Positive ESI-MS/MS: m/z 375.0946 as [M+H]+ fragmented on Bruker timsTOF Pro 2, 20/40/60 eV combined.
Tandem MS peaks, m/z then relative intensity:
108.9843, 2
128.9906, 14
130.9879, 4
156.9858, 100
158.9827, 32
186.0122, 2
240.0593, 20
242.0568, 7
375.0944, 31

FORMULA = C16H20ClFN2O3S
GROUPS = amide, tertiary amine, benzene ring, piperidine, aryl fluoride, aryl chloride
SMILES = O=C(c1ccc(F)cc1Cl)N1CCC(N2CCS(=O)(=O)CC2)CC1
